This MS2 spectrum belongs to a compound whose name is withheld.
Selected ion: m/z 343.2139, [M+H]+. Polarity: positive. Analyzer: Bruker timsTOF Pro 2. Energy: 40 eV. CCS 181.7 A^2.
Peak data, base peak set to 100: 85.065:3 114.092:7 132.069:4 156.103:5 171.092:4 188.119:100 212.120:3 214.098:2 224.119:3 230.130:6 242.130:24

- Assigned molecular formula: C19H26N4O2
- Anyone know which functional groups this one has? amide, benzene ring, pyrazole
- Candidate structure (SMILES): c1(C)cc(C)n(-c2cccc(NC(=O)CCNC(=O)C(C)(C)C)c2)n1
